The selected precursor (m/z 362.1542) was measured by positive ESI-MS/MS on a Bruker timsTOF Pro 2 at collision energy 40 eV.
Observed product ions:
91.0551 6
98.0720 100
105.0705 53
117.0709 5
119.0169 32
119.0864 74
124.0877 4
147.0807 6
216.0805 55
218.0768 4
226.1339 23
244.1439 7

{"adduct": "[M+H]+", "formula": "C18H23N3O3S", "rdbe": "9", "smiles": "Cc1cccc(CCC(=O)Nc2cc(C)nn2C2CCS(=O)(=O)C2)c1"}
